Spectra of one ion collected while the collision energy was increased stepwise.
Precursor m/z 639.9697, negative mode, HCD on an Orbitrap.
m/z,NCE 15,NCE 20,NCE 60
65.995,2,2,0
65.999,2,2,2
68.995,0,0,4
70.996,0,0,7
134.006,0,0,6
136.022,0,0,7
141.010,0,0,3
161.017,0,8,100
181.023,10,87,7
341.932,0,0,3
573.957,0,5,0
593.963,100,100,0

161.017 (C5H3F2N2O2-) becomes the base peak at high energy, while 593.963 (C20H13Cl3F6N3O3S-) holds that role at low energy.
{"adduct": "[M+HCOO]-", "fragments": "593.963 C20H13Cl3F6N3O3S-, 181.023 C5H4F3N2O2-, 161.017 C5H3F2N2O2-", "formula": "C20H14Cl3F6N3O3S", "name": "Lotilaner", "smiles": "Cc1cc(C2=NOC(c3cc(Cl)c(Cl)c(Cl)c3)(C(F)(F)F)C2)sc1C(=O)NCC(=O)NCC(F)(F)F"}
